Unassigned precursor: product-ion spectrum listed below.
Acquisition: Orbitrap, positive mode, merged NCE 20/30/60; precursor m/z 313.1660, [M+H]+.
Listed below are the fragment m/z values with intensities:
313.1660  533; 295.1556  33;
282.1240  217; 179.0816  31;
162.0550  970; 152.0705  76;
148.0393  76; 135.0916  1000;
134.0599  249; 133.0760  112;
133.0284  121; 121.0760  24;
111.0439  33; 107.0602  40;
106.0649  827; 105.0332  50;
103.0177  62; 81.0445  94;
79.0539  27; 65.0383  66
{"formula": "C17H20N4O2", "smiles": "CNC(=O)c1cccc(C(=O)N2CCCCC2c2ccn[nH]2)c1"}
